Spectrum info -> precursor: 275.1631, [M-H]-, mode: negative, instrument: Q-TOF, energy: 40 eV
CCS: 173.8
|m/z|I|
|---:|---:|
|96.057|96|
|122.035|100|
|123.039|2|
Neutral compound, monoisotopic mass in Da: 276.1699. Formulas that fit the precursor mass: C13H20N6O (+1.9 ppm), C13H28N2S2 (+3.6 ppm), C12H24N2O5 (+6.7 ppm); 12 CHNOPSFCl formulas within 10 ppm. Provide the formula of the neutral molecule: C13H20N6O. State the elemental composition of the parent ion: C13H19N6O-. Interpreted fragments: 122.035 C5H4N3O-, 96.057 C4H6N3-. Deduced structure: CCC(C)n1ncc(NC(=O)Nc2cc(C)n[nH]2)c1C.
